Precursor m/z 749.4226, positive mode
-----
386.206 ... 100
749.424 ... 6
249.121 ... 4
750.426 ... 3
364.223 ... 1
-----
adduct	[2M+Na]+
formula	C19H29N3O4
smiles	O=C(NC1C2CCC(C2)C1C(=O)O)C1CCN(C(=O)N2CCCC2)CC1
instrument	Bruker timsTOF Pro 2
collision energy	20/40/60 eV combined
ccs	276.8
